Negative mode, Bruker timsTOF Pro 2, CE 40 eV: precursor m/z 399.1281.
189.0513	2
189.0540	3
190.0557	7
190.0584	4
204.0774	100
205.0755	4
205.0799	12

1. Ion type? [M-H]-
2. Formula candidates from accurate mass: C20H18F2N4O3 (+1.7 ppm), C13H23F3N6OS2 (+6.7 ppm), C18H20N6O3S (+9.0 ppm); 158 CHNOPSFCl formulas within 10 ppm
3. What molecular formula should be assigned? C20H18F2N4O3
4. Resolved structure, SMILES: Cc1c(C(=O)N2CCc3cc(F)c(F)cc3C2)cnc2c1c(=O)n(C)c(=O)n2C
